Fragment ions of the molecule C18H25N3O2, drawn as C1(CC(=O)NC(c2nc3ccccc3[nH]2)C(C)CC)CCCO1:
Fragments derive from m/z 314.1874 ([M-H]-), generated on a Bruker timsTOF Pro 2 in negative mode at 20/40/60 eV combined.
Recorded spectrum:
strong (>30%): 202.1353 [C12H16N3-] 314.1879 [C18H24N3O2-]
medium (5-30%): 117.0464 [C7H5N2-] 144.0570 [C8H6N3-] 185.1087 [C12H13N2-]
CCS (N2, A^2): 181.8
